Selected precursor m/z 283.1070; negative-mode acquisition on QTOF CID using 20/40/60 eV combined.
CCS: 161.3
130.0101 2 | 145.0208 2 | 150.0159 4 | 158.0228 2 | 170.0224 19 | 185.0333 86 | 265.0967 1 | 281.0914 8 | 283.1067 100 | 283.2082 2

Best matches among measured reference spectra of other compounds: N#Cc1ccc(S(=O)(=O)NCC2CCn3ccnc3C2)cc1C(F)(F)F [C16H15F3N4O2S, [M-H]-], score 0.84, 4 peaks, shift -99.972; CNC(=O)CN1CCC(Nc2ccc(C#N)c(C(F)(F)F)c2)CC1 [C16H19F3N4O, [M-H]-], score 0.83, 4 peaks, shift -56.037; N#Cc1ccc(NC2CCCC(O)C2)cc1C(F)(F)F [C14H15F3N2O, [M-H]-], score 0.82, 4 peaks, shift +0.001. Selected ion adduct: [M-H]-. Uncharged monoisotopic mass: 284.1136. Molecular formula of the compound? C14H15F3N2O. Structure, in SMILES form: N#Cc1ccc(NC2CCCCC2O)cc1C(F)(F)F.
